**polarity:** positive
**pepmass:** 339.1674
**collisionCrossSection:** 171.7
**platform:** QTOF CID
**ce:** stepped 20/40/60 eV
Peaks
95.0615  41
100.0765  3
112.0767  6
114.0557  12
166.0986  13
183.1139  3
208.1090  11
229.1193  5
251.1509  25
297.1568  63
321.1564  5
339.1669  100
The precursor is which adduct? [M+H]+
Formula, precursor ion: C15H23N4O5+
Which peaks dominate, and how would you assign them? 321.1564 C15H21N4O4+; 297.1568 C13H21N4O4+; 251.1509 C12H19N4O2+; 208.1090 C10H14N3O2+; 166.0986 C8H12N3O+; 114.0557 C5H8NO2+; 112.0767 C6H10NO+; 95.0615 C5H7N2+
Write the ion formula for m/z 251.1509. C12H19N4O2+
Suggest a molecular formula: C15H22N4O5
How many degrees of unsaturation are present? 7
Proposed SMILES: CC(=O)N(CC(=O)O)CC1CN(C(=O)C(C)n2cccn2)CCO1
